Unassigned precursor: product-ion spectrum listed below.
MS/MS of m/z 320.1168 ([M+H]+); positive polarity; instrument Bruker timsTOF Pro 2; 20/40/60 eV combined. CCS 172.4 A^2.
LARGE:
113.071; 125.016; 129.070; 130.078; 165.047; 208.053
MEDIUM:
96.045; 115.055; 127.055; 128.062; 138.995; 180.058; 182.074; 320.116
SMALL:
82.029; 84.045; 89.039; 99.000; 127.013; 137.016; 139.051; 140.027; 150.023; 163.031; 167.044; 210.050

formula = C16H18ClN3O2
smiles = Cc1cc(CNC(=O)N2CCCC2c2cccc(Cl)c2)no1
